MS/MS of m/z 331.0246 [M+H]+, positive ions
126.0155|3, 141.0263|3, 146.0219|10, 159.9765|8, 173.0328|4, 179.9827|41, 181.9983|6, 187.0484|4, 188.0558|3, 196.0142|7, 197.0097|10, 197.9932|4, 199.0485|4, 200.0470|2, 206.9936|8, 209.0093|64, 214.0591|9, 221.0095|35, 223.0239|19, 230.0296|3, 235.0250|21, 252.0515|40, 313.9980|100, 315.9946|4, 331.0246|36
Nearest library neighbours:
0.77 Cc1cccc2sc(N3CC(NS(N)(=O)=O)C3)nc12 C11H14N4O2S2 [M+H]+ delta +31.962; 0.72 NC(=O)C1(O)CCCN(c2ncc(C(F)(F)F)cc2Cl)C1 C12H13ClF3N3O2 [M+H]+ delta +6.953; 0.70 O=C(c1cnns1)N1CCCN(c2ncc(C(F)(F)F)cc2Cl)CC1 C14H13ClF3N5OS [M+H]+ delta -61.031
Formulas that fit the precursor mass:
C9H10ClF3N4O2S (+2.5 ppm), C8H13F2N4O2PS2 (-3.7 ppm), C11H9F2N4O2PS (+6.5 ppm), C14H10ClF3N2S (-9.7 ppm), C8H7F4N4O4P (+9.8 ppm); 113 CHNOPSFCl formulas within 10 ppm
Composition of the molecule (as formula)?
C9H10ClF3N4O2S
Which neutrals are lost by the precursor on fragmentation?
H3N (ammonia) to 313.9980
Enter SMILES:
N(C1CN(c2ncc(C(F)(F)F)cc2Cl)C1)S(N)(=O)=O
MS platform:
Bruker timsTOF Pro 2
CE:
stepped 20/40/60 eV
CCS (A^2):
163.9
